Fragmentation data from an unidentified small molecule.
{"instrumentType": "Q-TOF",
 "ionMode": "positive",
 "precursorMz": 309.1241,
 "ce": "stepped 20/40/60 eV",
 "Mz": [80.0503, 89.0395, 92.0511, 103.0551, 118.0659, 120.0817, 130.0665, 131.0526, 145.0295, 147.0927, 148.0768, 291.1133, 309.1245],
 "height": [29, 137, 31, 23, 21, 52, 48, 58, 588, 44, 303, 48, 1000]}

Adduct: [M+H]+
Precursor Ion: C18H17N2O3+
Fragments: 291.1133 C18H15N2O2+, 148.0768 C9H10NO+, 147.0927 C9H11N2+, 145.0295 C9H5O2+, 130.0665 C9H8N+, 120.0817 C8H10N+, 92.0511 C6H6N+, 89.0395 C7H5+
Formula: C18H16N2O3
Groups: amide; benzene ring; pyridine; furan
Smiles: O=C(NC1CCOC1c1cccnc1)c1cc2ccccc2o1
